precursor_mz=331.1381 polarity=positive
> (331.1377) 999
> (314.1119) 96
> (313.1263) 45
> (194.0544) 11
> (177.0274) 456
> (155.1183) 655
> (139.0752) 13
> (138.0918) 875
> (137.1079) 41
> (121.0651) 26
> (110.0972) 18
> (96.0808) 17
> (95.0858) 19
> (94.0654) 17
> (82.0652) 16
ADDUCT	[M+H]+
FORMULA	C14H17F3N4O2
FRAGMENTS	314.1119 C14H15F3N3O2+, 313.1263 C14H16F3N4O+, 177.0274 C6H4F3N2O+, 155.1183 C8H15N2O+, 138.0918 C8H12NO+
SMILES	Cc1[nH]nc(C(F)(F)F)c1C(=O)NC1CCC(=O)NC12CCC2
INSTRUMENT	Bruker timsTOF Pro 2
COLLISION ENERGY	20 eV
CCS	170.7
